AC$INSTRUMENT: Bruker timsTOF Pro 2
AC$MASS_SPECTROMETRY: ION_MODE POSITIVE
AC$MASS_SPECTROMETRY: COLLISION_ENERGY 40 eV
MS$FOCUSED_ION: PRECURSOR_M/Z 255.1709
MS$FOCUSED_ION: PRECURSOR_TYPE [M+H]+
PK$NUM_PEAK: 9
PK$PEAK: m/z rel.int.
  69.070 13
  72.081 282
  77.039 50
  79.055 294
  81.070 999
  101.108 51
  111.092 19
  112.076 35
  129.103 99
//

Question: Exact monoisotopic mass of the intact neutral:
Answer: 254.1630
Question: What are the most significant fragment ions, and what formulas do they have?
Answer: 129.103 C6H13N2O+, 101.108 C5H13N2+, 81.070 C6H9+, 79.055 C6H7+, 72.081 C4H10N+
Question: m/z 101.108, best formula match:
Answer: C5H13N2+
Question: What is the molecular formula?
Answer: C13H22N2O3
Question: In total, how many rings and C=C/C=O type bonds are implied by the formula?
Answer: 4
Question: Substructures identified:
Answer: amide; lactam; alcohol
Question: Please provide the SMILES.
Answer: CC1(C)CNC(=O)C1NC(=O)C1CCC(O)CC1
